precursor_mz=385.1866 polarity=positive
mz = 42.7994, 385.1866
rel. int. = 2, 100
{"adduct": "[M+H]+", "candidate_formulas": "C20H24N4O4 (-1.1 ppm), C14H25N8O3P (+1.6 ppm), C13H24N10O2S (-2.9 ppm), C17H25FN4O5 (-4.1 ppm), C16H31F2N2O2PS (-4.9 ppm); 41 CHNOPSFCl formulas within 5 ppm", "formula": "C20H24N4O4", "class": "Imidazopyrimidines / Purines and purine derivatives", "smiles": "CCn1c(=O)c2c(nc(C=Cc3ccc(OC)c(OC)c3)n2C)n(CC)c1=O", "name": "Istradefylline", "instrument": "Orbitrap ID-X", "collision_energy": "NCE 20"}
